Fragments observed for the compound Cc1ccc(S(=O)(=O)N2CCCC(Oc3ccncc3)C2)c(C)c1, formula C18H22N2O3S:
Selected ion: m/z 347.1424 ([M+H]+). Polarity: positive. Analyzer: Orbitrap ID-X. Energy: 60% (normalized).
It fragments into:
105.0694 : 100 <C8H9+>,
123.0799 : 41,
133.0755 : 35 <C8H9N2+>,
169.0314 : 18 <C8H9O2S+>,
82.0647 : 9 <C5H8N+>,
79.0538 : 9,
103.0538 : 5 <C8H7+>,
83.0725 : 3 <C5H9N+>,
98.0960 : 2
